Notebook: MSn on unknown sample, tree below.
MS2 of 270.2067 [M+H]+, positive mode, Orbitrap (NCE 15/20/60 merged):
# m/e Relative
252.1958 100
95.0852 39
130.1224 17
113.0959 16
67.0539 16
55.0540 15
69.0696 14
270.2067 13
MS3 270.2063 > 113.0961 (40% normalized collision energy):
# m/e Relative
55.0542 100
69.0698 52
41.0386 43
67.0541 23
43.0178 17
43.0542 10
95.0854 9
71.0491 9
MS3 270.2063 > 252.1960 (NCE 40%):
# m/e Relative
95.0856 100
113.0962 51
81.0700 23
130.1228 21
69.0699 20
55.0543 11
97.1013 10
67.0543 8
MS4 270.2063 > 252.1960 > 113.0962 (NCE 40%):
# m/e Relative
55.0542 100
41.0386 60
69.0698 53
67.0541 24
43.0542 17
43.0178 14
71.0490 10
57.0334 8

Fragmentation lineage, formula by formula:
C15H28NO3+ -(C8H15NO2)-> C7H13O+
C15H28NO3+ -(H2O)-> C15H26NO2+ -(C8H13NO)-> C7H13O+
Q: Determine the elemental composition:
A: C15H27NO3
Q: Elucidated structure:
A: C1CCC(O)(CC(=O)NC(C)C2CCOCC2)CC1
